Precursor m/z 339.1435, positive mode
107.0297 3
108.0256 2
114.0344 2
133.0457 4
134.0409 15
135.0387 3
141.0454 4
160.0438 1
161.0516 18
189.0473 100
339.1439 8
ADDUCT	[M+H]+
CANDIDATE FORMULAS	C16H17F3N4O (+2.3 ppm), C18H23FO3S (+3.0 ppm), C11H18N10OS (-7.0 ppm); 56 CHNOPSFCl formulas within 10 ppm
FORMULA	C16H17F3N4O
PRECURSOR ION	C16H18F3N4O+
GROUPS	amide; tertiary amine; benzene ring; piperazine; pyrazole; aryl fluoride
SMILES	O=C(c1ccc(-n2cccn2)c(F)c1)N1CCN(CC(F)F)CC1
INSTRUMENT	Bruker timsTOF Pro 2
COLLISION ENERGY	stepped 20/40/60 eV
CCS	180.8
